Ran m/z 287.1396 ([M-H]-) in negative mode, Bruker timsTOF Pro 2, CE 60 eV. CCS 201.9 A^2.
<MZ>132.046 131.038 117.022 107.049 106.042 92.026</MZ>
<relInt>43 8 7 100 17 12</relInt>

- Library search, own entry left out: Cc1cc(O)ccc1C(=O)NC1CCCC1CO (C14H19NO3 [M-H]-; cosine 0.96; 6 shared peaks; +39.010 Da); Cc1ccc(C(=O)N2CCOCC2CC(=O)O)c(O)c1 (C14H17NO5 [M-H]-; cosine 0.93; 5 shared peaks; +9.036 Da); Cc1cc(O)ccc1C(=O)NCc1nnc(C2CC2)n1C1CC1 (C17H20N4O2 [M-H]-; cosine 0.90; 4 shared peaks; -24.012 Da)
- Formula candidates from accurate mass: C13H24ClF3O (+0.3 ppm), C10H21N6O2P (+1.8 ppm), C16H20N2O3 (-1.8 ppm), C15H25ClO3 (-8.1 ppm); 21 CHNOPSFCl formulas within 10 ppm
- Which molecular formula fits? C16H20N2O3
- Fragment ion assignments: 132.046 C8H6NO-, 131.038 C8H5NO-, 117.022 C7H3NO-, 107.049 C7H7O-, 106.042 C7H6O-, 92.026 C6H4O-
- Structure, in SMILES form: CCc1noc(CC)c1CNC(=O)c1ccc(O)cc1C
